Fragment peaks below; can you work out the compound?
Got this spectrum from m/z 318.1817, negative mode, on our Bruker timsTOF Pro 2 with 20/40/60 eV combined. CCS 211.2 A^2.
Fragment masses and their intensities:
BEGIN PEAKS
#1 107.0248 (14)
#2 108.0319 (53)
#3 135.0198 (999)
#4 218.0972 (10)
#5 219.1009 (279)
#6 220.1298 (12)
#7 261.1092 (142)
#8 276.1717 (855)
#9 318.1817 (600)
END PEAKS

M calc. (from [M-H]-): 318.1817 + 1.0073 = 319.1890 Da
Formula: C17H25N3O3, -1.9 ppm, RDBE 7 (one of 16 candidates at 10 ppm).
Key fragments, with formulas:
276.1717 C15H22N3O2-, loss of ketene (C2H2O)
261.1092 C13H15N3O3-, loss of C4H9
135.0198 C6H3N2O2-, loss of C11H21NO
108.0319 C5H4N2O-, loss of C12H20NO2
Substructure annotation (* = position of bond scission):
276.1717 *N1CCCC(C(=O)Nc2ccc(OCC(C)C)nc2)C1
261.1092 *Oc1ccc(NC(=O)C2CCCN(C(C)=O)C2)cn1
135.0198 *Oc1ccc(NC(*)=O)cn1
108.0319 *Nc1ccc(O*)nc1
Solution: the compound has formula C17H25N3O3 and SMILES CC(=O)N1CCCC(C(=O)Nc2ccc(OCC(C)C)nc2)C1.
